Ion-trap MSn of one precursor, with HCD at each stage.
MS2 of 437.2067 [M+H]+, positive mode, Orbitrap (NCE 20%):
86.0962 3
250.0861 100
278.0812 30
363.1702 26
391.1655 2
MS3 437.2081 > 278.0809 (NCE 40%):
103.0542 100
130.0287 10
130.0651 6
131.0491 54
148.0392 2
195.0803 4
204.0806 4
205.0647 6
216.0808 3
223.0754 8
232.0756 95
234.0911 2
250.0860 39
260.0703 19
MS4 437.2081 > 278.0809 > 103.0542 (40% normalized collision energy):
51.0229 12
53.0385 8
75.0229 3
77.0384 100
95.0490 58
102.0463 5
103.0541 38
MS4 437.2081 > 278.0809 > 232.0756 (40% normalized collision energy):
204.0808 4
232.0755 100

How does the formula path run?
C25H29N2O5+ -(C8H17NO2)-> C17H12NO3+ -(C9H5NO3)-> C8H7+
C25H29N2O5+ -(C8H17NO2)-> C17H12NO3+ -(CH2O2)-> C16H10NO+
1. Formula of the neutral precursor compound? C25H28N2O5
2. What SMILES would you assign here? CCOC(=O)C(CC(C)C)NC(=O)C(Cc1ccccc1)N1C(=O)c2ccccc2C1=O
